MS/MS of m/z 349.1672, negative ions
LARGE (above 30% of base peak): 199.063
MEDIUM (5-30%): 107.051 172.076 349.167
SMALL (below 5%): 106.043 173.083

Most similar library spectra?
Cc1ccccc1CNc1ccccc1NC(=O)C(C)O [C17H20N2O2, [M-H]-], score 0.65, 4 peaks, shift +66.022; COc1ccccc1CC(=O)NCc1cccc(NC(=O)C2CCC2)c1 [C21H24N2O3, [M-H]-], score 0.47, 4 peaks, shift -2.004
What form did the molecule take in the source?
[M-H]-
Formulas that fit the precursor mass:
C20H22N4O2 (+0.6 ppm), C13H27FN6S2 (+6.3 ppm), C16H18N10 (+8.2 ppm), C18H32Cl2O2 (-9.9 ppm); 47 CHNOPSFCl formulas within 10 ppm
What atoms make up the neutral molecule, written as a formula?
C20H22N4O2
Detected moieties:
amide; benzene ring
Tentative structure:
CCCOc1cccc(CC(=O)Nc2ccc(-c3nc(C)n[nH]3)cc2)c1
Instrument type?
Bruker timsTOF Pro 2
CE:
40 eV
Collision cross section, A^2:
182.2
